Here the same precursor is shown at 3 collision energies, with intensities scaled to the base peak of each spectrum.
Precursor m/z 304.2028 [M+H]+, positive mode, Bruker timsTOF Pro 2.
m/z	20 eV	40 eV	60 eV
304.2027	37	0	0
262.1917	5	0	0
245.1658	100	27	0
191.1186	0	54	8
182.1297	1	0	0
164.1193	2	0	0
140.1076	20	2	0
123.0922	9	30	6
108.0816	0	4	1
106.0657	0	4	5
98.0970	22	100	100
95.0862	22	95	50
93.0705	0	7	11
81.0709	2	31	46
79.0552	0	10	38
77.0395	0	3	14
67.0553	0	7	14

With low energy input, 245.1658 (C15H21N2O+) is the prominent product ion; with high energy input, 98.0970 (C6H12N+) is.
1. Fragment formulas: 245.1658 C15H21N2O+, 191.1186 C11H15N2O+, 140.1076 C8H14NO+, 123.0922 C7H11N2+, 98.0970 C6H12N+, 95.0862 C7H11+, 93.0705 C7H9+, 81.0709 C6H9+
2. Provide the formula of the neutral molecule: C17H25N3O2
3. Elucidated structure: CC(=O)NC1(c2noc(C3(C)CC=CCC3)n2)CCCCC1
